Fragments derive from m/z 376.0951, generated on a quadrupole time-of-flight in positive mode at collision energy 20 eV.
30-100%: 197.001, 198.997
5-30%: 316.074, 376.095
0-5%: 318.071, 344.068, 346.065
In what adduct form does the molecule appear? [M+H]+. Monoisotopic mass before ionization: 375.0874. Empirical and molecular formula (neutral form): C19H18ClNO5. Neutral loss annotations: CH4O (methanol) to 344.068. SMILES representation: COC(=O)C(Cc1ccccc1)NC(=O)c1cc(Cl)c2c(c1)OCCO2.
